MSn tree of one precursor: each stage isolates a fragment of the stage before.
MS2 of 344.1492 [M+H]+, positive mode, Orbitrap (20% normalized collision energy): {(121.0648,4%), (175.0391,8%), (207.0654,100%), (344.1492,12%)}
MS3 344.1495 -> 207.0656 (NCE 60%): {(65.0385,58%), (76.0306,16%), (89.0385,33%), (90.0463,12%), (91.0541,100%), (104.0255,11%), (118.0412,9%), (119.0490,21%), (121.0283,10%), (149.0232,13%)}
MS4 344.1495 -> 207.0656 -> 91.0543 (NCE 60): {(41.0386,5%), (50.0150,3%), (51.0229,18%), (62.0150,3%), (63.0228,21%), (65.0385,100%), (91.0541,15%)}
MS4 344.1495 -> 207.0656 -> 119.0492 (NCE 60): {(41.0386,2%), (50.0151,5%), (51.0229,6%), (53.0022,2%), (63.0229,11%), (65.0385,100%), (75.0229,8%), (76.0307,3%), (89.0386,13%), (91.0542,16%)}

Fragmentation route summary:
C19H22NO5+ -(C8H11NO)-> C11H11O4+ -(C4H4O4)-> C7H7+
C19H22NO5+ -(C8H11NO)-> C11H11O4+ -(C3H4O3)-> C8H7O+
{"formula": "C19H21NO5", "class": "Cinnamic acids and derivatives", "smiles": "COc1cc(C=CC(=O)NCCc2ccc(O)cc2)cc(OC)c1O", "name": "N-Trans-Sinapoyltyramine", "reported_from": "Raphanus sativus, Lindera glauca"}
